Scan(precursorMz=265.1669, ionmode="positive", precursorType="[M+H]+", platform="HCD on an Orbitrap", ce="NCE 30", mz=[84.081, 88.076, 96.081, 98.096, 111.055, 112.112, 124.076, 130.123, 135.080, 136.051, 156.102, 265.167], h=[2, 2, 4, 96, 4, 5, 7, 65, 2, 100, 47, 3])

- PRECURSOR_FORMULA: C13H21N4O2+
- Major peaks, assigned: 156.102 C8H14NO2+, 136.051 C6H6N3O+, 130.123 C7H16NO+, 124.076 C7H10NO+, 98.096 C6H12N+
- From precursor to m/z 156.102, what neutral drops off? C5H7N3
- Elemental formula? C13H20N4O2
- Sum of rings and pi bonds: 6
- Give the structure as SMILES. COC1(C)CCCN(C(=O)Nc2ccnnc2C)C1
